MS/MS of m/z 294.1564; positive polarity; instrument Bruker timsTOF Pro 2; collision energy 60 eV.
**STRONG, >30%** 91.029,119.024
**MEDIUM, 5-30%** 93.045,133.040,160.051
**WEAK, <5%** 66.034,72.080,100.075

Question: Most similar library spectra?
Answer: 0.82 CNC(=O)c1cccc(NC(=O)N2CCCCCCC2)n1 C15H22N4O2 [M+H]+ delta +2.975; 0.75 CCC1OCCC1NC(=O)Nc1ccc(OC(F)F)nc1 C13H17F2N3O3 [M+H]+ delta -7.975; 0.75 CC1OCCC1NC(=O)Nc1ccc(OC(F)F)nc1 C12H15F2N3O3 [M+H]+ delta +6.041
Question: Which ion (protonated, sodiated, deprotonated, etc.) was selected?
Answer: [M+H]+
Question: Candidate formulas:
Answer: C13H19N5O3 (+1.1 ppm), C11H24N3O4P (-4.5 ppm), C12H23NO7 (+5.7 ppm), C11H18F3N5O (+9.5 ppm); 13 CHNOPSFCl formulas within 10 ppm
Question: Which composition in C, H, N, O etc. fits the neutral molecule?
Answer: C13H19N5O3
Question: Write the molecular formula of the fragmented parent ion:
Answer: C13H20N5O3+
Question: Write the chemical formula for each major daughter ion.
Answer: 160.051 C8H6N3O+; 133.040 C7H5N2O+; 119.024 C6H3N2O+; 100.075 C5H10NO+; 93.045 C5H5N2+; 91.029 C5H3N2+; 72.080 C4H10N+
Question: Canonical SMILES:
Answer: CNC(=O)c1cccc(NC(=O)NCC(C)(C)C(N)=O)n1
Question: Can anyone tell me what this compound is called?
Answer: 6-{[(2-carbamoyl-2,2-dimethylethyl)carbamoyl]amino}-N-methylpyridine-2-carboxamide
